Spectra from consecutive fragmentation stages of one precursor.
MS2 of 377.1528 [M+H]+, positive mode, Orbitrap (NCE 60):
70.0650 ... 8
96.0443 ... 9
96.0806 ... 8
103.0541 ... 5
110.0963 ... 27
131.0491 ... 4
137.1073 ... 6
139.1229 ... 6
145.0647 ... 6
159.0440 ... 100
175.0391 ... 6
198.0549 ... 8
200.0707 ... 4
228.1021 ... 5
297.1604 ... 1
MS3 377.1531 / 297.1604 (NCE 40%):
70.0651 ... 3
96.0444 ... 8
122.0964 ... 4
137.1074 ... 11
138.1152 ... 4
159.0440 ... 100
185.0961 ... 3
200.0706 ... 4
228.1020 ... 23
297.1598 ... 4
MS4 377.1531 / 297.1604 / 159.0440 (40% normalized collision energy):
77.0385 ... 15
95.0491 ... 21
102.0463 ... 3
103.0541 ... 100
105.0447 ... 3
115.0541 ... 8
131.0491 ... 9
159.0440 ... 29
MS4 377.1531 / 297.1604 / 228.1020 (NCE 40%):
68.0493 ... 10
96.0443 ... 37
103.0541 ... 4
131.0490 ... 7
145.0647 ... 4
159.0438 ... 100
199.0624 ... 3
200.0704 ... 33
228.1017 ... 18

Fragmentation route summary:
C19H25N2O4S+, minus CH4O2S gives C18H21N2O2+, minus C8H14N2 gives C10H7O2+
C19H25N2O4S+, minus CH4O2S gives C18H21N2O2+, minus C4H7N gives C14H14NO2+
{"formula": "C19H24N2O4S", "smiles": "C1CC(N2CCCC2)CN1C(=O)c1oc2ccccc2c1CS(C)(=O)=O"}
